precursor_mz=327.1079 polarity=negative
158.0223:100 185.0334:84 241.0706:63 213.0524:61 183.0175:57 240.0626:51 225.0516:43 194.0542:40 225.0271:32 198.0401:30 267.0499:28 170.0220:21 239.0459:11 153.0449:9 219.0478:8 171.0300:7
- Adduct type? [M-H]-
- Neutral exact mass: 328.1147
- Which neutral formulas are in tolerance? C10H21ClN4O6 (+0.7 ppm), C14H15F3N4O2 (+1.4 ppm), C10H25N4O2PS2 (-1.5 ppm), C14H24ClF2O2P (-5.7 ppm); 60 CHNOPSFCl formulas within 10 ppm
- Proposed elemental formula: C14H15F3N4O2
- Assign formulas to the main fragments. 267.0499 C11H6F3N4O-; 241.0706 C10H8F3N4-; 219.0478 C10H5F2N4-; 170.0220 C8H3F3N-; 158.0223 C7H3F3N-
- Substructures: amide; methoxy; benzene ring; trifluoromethyl
- Report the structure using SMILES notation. C(C)(OC)C(=O)Nc1cc(-c2n[nH]c(C)n2)cc(C(F)(F)F)c1
- Instrument: Bruker timsTOF Pro 2
- Collision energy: 60 eV
- CCS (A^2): 181.3
